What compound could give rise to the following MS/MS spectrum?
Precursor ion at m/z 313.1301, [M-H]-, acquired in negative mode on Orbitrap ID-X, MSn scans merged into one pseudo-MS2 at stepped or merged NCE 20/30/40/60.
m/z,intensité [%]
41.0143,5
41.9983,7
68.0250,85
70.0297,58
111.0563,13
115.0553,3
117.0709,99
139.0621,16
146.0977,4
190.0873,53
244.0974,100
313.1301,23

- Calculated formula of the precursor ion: C16H17N4O3-
- Fragmentation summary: 244.0974 C14H14NO3-; 117.0709 C9H9-; 68.0250 C2H2N3-
- Precursor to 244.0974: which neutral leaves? C2H3N3
- MolecularFormula: C16H18N4O3
- Functional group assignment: carboxylic acid, amide, benzene ring, pyrrolidine
- Best-matching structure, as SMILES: O=C(O)C1CN(C(=O)CCn2ccnn2)CC1c1ccccc1
